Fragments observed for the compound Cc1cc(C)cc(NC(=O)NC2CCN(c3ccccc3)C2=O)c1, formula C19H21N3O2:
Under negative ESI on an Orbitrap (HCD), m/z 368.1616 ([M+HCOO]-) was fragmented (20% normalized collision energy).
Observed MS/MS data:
strong (>30%): 44.998 322.155 [C19H20N3O2-]
medium (5-30%): 201.066 [C11H9N2O2-]
weak (<5%): 120.081 [C8H10N-]
